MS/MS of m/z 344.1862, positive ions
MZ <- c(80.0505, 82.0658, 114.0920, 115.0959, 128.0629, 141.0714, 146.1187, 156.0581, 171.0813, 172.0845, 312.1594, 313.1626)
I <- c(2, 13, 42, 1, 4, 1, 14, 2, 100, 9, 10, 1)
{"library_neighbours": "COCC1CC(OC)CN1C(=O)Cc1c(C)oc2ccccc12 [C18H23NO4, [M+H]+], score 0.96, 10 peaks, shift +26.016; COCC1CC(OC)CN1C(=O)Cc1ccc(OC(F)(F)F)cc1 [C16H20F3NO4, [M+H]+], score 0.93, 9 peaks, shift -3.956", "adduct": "[M+H]+", "formula": "C20H25NO4", "smiles": "COCC1CC(OC)CN1C(=O)Cc1cccc2ccc(OC)cc12", "instrument": "Bruker timsTOF Pro 2", "collision_energy": "40 eV", "ccs": "178.6"}
